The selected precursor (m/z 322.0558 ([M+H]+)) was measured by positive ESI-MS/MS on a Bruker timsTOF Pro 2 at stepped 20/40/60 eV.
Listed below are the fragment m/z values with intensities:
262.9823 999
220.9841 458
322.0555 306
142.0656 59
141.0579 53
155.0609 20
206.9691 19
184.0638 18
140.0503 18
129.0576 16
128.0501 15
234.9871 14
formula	C14H16BrN3O
smiles	CCN(C)C(=O)NCc1cc2cccnc2cc1Br
